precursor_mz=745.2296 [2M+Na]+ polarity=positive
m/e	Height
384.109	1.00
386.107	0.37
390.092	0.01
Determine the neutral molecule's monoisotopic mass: 361.1193. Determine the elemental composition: C18H20ClN3O3. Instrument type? Bruker timsTOF Pro 2. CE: 40 eV. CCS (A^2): 273.4.
